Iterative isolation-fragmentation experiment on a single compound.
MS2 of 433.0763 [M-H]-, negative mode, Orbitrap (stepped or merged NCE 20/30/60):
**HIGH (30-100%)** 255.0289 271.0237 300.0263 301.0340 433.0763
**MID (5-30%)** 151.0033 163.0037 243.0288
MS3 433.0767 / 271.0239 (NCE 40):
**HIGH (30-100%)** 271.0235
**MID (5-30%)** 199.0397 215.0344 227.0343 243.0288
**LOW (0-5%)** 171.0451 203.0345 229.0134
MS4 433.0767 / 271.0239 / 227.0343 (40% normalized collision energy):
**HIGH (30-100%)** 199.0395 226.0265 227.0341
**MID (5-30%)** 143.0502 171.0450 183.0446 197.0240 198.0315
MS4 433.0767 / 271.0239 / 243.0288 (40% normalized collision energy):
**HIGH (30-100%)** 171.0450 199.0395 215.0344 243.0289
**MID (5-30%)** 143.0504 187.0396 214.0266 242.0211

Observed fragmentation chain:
C20H17O11-, minus C6H10O5 gives C14H7O6-, minus CO2 gives C13H7O4-
C20H17O11-, minus C6H10O5 gives C14H7O6-, minus CO gives C13H7O5-
{"formula": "C20H18O11", "class": "Flavonoids / Flavonoid glycosides", "smiles": "O=c1c(OC2OC(CO)C(O)C2O)c(-c2ccc(O)c(O)c2)oc2cc(O)cc(O)c12", "name": "Avicularin", "reported_from": "Psidium guajava, Polygonum aviculare, Malus pumila, Malus domestica and 60 more"}
